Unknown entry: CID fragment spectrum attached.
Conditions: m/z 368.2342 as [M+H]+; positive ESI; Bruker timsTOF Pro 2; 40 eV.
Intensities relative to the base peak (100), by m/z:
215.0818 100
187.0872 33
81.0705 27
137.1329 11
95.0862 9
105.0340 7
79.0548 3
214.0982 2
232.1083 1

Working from [M+H]+: M = 368.2342 - 1.0073 = 367.2269 Da.
Searched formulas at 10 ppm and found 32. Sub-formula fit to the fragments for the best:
C15H29N9S +0.7 ppm, 100%
C22H29N3O2 +2.6 ppm, 100%
C17H30ClN7 +4.9 ppm, 100%
Same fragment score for C22H29N3O2 and C15H29N9S; reported formula C22H29N3O2 (error +2.6 ppm, RDBE 10).
Annotated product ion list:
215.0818 C12H11N2O2+, loss of C10H19N
187.0872 C11H11N2O+, loss of C11H19NO
137.1329 C10H17+, loss of C12H13N3O2
95.0862 C7H11+, loss of C15H19N3O2
81.0705 C6H9+, loss of C16H21N3O2
79.0548 C6H7+, loss of C16H23N3O2
Taken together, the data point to 4-(5-phenyl-1,3,4-oxadiazol-2-yl)-N-{1,7,7-trimethylbicyclo[2.2.1]heptan-2-yl}butanamide (C22H29N3O2; CC1(C)C2CCC1(C)C(NC(=O)CCCc1nnc(-c3ccccc3)o1)C2).
